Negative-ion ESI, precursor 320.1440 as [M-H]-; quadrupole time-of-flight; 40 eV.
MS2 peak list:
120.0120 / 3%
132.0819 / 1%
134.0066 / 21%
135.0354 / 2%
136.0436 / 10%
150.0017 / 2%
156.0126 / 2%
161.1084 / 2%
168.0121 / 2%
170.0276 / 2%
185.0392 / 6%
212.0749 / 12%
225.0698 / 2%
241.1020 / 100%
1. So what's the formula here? C16H23N3O2S
2. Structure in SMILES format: CC(C)(C)NS(=O)(=O)c1ccccc1CNCc1ccc[nH]1
